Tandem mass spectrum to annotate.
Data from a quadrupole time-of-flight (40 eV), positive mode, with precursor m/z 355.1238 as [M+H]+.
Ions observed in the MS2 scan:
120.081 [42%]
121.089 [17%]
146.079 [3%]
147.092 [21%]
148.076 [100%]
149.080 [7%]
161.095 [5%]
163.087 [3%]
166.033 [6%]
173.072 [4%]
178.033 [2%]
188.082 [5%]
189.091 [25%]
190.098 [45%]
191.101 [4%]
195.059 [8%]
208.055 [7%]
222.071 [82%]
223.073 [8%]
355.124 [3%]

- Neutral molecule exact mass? 354.1150
- Elemental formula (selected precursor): C18H19N4O2S+
- Which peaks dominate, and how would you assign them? 208.055 C9H10N3OS+, 148.076 C9H10NO+, 147.092 C9H11N2+, 121.089 C8H11N+, 120.081 C8H10N+
- Peak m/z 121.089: C8H11N+
- Which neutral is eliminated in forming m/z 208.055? C9H9NO
- What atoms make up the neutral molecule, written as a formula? C18H18N4O2S
- Sum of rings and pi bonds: 12
- What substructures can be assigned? amide, methoxy, benzene ring, pyridine
- Annotation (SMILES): CCc1ccc(C(=O)Nc2nc(-c3ccc(OC)cc3)ns2)c(C)n1
